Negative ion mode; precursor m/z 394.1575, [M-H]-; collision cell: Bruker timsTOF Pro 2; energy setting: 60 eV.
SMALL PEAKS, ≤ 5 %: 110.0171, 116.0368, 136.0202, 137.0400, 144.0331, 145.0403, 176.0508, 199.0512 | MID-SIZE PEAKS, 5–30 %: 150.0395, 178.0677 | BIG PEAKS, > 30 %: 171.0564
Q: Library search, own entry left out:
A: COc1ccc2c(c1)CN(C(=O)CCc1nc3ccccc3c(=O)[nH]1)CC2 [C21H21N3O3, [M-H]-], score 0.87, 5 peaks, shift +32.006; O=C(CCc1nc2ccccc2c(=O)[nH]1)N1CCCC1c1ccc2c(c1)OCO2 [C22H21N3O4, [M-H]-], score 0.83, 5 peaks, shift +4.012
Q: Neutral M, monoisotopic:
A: 395.1645
Q: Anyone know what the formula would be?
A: C22H22FN3O3
Q: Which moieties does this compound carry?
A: amide; methoxy; benzene ring; pyrrolidine; pyrimidine; aryl fluoride
Q: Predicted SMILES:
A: COc1ccc(C2CCCN2C(=O)CCc2nc3ccccc3c(=O)[nH]2)cc1F
Q: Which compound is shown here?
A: 2-{3-[2-(3-fluoro-4-methoxyphenyl)pyrrolidin-1-yl]-3-oxopropyl}-3,4-dihydroquinazolin-4-one
